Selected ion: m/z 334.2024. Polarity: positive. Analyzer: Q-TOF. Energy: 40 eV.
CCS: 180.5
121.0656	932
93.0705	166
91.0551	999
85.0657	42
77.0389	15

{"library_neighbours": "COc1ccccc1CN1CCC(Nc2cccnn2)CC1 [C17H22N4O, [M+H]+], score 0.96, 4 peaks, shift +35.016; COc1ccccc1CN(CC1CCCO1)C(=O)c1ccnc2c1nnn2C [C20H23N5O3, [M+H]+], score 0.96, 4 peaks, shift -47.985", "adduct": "[M+H]+", "neutral_mass": "333.1940", "formula": "C19H27NO4", "smiles": "COc1ccccc1COC1CCN(C(=O)C2OCCC2C)CC1"}
